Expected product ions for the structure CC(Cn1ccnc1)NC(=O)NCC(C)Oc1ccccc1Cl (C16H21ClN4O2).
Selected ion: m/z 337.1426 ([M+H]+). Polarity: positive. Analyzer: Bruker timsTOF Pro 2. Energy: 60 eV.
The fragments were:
m=69.0451;h=6 [C3H5N2+] m=84.0447;h=19 [C4H6NO+] m=85.0397;h=100 [C3H5N2O+] m=100.0636;h=18 [C4H8N2O+] m=114.0794;h=7 [C5H10N2O+]
m=127.0872;h=16 [C6H11N2O+] m=129.0106;h=2 [C6H6ClO+] m=141.0105;h=3 [C7H6ClO+] m=141.1029;h=12 [C7H13N2O+]
